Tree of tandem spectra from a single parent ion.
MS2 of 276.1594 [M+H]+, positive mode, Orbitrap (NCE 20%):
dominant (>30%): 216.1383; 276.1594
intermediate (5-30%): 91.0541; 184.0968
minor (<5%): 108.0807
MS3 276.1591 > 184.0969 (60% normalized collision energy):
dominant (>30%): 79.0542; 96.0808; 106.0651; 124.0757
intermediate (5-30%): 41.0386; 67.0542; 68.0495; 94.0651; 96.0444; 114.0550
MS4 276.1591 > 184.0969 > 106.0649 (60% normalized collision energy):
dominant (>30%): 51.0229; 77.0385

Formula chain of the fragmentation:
C16H22NO3+ -(C7H8)-> C9H14NO3+ -(C2H6O3)-> C7H8N+
- Formula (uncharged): C16H21NO3
- Identity: Methyl (2R,7aR)-2-(benzyloxy)tetrahydro-1H-pyrrolizine-7a(5H)-carboxylate
- In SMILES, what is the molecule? COC(=O)C12CCCN1CC(OCc1ccccc1)C2
